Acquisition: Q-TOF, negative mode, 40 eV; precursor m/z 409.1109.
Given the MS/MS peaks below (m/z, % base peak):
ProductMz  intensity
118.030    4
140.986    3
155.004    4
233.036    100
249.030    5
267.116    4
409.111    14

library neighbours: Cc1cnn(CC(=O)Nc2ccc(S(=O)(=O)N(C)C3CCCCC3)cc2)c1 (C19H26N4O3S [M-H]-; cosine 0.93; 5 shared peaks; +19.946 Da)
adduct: [M-H]-
neutral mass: 410.1179
formula: C18H23ClN4O3S
fragments: 118.030 C7H4NO-
smiles: CN(C1CCCCC1)S(=O)(=O)c1ccc(NC(=O)Cn2cc(Cl)cn2)cc1
